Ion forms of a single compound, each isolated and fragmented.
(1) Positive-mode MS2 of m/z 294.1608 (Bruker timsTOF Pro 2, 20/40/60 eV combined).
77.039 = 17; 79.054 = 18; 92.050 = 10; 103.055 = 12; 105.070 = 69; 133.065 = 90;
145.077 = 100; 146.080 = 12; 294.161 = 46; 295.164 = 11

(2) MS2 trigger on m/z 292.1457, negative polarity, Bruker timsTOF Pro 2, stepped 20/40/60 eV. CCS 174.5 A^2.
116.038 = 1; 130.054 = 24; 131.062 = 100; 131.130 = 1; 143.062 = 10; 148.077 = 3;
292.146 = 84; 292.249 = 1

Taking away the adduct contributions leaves 293.1535 from 294.1608 as [M+H]+, 293.1530 from 292.1457 as [M-H]-.
Q: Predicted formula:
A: C18H19N3O
Q: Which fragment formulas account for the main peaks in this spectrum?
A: from the [M-H]- precursor, 148.077 C9H10NO-, 143.062 C9H7N2-, 131.062 C8H7N2-, 130.054 C8H6N2-
Q: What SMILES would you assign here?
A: Cc1ccc(C)c(C(=O)NCCc2nc3ccccc3[nH]2)c1
